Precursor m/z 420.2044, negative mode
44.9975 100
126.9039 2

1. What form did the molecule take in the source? [M+HCOO]-
2. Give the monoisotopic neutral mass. 375.2059
3. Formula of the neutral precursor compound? C22H25N5O
4. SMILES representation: Cc1cncn1C1CCN(C(=O)c2cn(CCCC#N)c3ccccc23)CC1
5. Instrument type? Orbitrap ID-X
6. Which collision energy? NCE 60
